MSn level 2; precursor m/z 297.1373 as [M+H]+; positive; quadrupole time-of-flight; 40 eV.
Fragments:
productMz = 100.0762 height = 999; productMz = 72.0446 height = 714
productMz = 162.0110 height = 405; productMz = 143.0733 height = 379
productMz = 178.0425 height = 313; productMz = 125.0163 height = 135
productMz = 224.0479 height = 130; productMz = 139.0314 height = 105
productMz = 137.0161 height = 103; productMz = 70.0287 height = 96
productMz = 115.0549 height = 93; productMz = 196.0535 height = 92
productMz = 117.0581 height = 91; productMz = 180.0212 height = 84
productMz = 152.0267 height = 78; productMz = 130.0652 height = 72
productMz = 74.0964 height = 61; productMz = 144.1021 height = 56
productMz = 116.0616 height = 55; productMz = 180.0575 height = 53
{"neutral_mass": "296.1292", "precursor_ion": "C15H22ClN2O2+", "fragments": "178.0425 C10H9ClN+, 162.0110 C9H5ClN+, 143.0733 C10H9N+, 100.0762 C5H10NO+, 72.0446 C3H6NO+", "diagnostic_ions": "125.0163 = chlorobenzyl, 100.0762 = methylene-morpholinium", "formula": "C15H21ClN2O2", "rdbe": "6", "groups": "urea, benzene ring, morpholine, aryl chloride", "smiles": "CCN(CC)C(=O)N1CCOC(c2cccc(Cl)c2)C1", "name": "2-(3-chlorophenyl)-N,N-diethylmorpholine-4-carboxamide"}
